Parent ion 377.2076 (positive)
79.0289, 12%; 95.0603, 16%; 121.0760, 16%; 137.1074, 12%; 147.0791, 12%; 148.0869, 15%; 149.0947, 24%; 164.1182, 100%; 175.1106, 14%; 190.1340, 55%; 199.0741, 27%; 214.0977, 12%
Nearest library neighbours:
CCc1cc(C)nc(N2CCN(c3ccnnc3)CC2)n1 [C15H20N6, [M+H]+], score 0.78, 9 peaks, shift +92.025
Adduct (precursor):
[M+H]+
Provide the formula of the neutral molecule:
C21H24N6O
Proposed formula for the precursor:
C21H25N6O+
Give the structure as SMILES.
CC(C)c1nccc(N2CCN(c3cc(=O)[nH]nc3-c3ccccc3)CC2)n1
Instrument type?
Orbitrap ID-X
Which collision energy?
NCE 60%
